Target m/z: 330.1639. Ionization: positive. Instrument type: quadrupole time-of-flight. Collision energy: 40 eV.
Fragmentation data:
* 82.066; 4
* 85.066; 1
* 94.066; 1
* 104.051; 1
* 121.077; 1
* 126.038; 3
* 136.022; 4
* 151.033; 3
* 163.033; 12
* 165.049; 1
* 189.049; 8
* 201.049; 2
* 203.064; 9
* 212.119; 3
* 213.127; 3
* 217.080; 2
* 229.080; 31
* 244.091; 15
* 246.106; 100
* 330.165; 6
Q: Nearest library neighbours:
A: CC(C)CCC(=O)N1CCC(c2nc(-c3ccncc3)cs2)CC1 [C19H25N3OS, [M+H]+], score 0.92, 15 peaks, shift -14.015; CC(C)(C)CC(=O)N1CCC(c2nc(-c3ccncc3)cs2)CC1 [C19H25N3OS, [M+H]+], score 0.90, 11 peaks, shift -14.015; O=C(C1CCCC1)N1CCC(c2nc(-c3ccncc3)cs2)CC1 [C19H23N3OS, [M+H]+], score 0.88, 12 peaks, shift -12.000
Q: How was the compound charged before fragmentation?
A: [M+H]+
Q: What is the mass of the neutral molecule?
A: 329.1562
Q: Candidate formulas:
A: C18H23N3OS (+1.3 ppm), C15H21F6N (-3.6 ppm), C14H23N3O6 (-6.3 ppm); 40 CHNOPSFCl formulas within 10 ppm
Q: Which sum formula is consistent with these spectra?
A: C18H23N3OS
Q: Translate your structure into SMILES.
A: CCCCC(=O)N1CCC(c2nc(-c3ccncc3)cs2)CC1
